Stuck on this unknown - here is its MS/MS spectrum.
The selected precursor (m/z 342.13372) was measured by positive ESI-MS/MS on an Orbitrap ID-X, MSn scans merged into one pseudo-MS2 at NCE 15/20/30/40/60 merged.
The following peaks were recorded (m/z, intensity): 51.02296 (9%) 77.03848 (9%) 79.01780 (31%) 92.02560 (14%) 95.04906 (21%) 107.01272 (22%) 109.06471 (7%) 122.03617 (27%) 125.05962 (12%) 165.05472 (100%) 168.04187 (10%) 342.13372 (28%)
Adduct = [M+H]+
Precursor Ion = C19H20NO5+
Formula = C19H19NO5
Smiles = C(=O)(c1cc(OC)ccc1OC)N1CCc2c(cccc2C(=O)O)C1
